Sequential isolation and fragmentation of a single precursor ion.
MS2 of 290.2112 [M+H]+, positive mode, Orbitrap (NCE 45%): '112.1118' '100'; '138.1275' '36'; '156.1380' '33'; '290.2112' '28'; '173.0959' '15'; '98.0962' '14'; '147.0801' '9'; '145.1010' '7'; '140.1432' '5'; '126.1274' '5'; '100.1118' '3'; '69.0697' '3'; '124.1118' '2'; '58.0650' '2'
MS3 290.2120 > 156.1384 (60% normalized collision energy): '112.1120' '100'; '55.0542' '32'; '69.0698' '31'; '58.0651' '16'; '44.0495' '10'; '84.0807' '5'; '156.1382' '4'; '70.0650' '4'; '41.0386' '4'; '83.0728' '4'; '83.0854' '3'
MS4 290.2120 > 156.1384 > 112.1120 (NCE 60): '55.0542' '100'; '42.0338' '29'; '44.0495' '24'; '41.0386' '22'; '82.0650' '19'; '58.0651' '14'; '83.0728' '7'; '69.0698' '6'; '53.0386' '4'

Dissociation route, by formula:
C18H28NO2+ -(C9H10O)-> C9H18NO+ -(C2H4O)-> C7H14N+
FORMULA	C18H27NO2
SMILES	CC1CCCN(CC(O)COc2ccc3c(c2)CCC3)C1
